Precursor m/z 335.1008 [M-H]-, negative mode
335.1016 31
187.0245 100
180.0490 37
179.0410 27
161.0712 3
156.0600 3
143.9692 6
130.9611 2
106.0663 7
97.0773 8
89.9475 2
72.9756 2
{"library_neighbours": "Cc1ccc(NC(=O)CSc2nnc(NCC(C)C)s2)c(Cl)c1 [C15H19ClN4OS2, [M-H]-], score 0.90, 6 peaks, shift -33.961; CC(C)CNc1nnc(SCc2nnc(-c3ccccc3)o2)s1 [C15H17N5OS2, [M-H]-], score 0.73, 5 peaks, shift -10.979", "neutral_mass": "336.1079", "candidate_formulas": "C7H22ClFN8S2 (-0.2 ppm), C15H20N4OS2 (+0.7 ppm), C10H15F3N8S (-3.5 ppm), C11H21Cl2F3N4 (-4.3 ppm); 80 CHNOPSFCl formulas within 10 ppm", "formula": "C15H20N4OS2", "fragments": "180.0490 C9H10NOS-; 156.0600 C6H10N3S-; 143.9692 C3H2N3S2-; 106.0663 C7H8N-", "smiles": "Cc1ccccc1NC(=O)CSc1nnc(NCC(C)C)s1", "instrument": "Bruker timsTOF Pro 2", "collision_energy": "stepped 20/40/60 eV", "ccs": "183.7"}
